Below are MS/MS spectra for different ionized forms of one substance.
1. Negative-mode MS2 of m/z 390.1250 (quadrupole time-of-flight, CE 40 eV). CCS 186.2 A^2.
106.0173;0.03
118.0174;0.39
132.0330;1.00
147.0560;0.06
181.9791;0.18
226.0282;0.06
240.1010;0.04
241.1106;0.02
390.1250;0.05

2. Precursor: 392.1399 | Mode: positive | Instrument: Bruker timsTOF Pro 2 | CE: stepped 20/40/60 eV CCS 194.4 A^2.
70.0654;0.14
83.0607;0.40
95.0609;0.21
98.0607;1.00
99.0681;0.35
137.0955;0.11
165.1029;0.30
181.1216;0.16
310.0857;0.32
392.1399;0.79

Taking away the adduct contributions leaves 391.1323 from 390.1250 as [M-H]-, 391.1326 from 392.1399 as [M+H]+.
Neutral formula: C17H21N5O4S. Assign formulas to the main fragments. from the [M-H]- precursor, 226.0282 C8H8N3O3S-, 147.0560 C8H7N2O-. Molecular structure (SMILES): C1(c2cnn(C)c2)OCCCC1NS(=O)(=O)c1cnc2onc(CC)c2c1.
